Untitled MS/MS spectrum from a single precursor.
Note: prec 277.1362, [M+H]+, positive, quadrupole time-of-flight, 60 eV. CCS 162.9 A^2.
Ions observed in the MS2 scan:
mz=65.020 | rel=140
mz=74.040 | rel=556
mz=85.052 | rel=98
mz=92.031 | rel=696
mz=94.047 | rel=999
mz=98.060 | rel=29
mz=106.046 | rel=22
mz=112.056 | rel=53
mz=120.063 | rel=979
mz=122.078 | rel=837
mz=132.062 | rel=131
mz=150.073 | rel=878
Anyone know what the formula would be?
C12H18F2N2O3
Annotated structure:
O=C(NC1C2COCC21)C1COCCN1CC(F)F
Proper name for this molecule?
4-(2,2-difluoroethyl)-N-[(1R,5S,6R)-3-oxabicyclo[3.1.0]hexan-6-yl]morpholine-3-carboxamide
